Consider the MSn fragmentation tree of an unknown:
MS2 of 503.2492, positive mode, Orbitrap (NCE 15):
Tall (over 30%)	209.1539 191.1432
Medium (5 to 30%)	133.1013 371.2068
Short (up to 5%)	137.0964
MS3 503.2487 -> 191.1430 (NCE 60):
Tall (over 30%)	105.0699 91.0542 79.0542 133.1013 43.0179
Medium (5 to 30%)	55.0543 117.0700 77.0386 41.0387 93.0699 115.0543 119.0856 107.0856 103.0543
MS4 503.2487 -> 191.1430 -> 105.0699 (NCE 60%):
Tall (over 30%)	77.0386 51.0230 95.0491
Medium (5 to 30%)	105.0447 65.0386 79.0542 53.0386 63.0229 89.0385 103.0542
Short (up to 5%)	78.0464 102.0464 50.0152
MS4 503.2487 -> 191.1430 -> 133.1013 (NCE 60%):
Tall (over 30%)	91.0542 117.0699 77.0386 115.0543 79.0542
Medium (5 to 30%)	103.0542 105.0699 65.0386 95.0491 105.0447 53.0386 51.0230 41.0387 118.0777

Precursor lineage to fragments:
C24H39O11+ -(C11H20O10)-> C13H19O+ -(C5H10O)-> C8H9+
C24H39O11+ -(C11H20O10)-> C13H19O+ -(C3H6O)-> C10H13+
So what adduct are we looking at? [M+H]+. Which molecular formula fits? C24H38O11. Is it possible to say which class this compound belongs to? Fatty acyl glycosides. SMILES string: C1(C)(C)CC(=O)C=C(C)C1C=CC(C)OC1OC(COC2OCC(O)C(O)C2O)C(O)C(O)C1O. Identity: Eriojaposide A. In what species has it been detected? Eriobotrya japonica.
